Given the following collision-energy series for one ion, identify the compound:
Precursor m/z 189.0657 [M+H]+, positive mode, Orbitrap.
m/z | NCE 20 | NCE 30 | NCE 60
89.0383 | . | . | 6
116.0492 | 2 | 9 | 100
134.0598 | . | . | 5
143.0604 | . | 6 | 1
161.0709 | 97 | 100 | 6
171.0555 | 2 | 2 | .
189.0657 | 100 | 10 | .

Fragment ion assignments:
161.0709 C9H9N2O+
MolecularFormula:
C10H8N2O2
Structure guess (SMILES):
Nc1cc(C(=O)O)nc2ccccc12
